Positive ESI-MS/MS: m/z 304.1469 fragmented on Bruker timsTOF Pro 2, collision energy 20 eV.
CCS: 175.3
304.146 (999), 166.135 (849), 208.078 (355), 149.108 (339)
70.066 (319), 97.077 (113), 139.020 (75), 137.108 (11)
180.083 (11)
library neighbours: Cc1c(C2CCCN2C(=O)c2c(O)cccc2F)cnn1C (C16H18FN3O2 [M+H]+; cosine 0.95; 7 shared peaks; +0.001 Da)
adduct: [M+H]+
neutral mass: 303.1383
formula: C16H18FN3O2
diagnostic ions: 70.066 = pyrrolinium (proline/pyrrolidine immonium)
smiles: Cc1c(C2CCCN2C(=O)c2cc(F)ccc2O)cnn1C
name: 2-[2-(1,5-dimethyl-1H-pyrazol-4-yl)pyrrolidine-1-carbonyl]-4-fluorophenol
